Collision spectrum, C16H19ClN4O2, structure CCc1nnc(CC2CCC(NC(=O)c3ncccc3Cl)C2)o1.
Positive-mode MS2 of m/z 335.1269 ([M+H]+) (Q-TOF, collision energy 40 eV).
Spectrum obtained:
strong (>30%): 111.9958 113.0720 139.9905 179.1187
medium (5-30%): 157.0173
weak (<5%): 81.0709 130.0063 139.0066
Collision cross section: 175.5
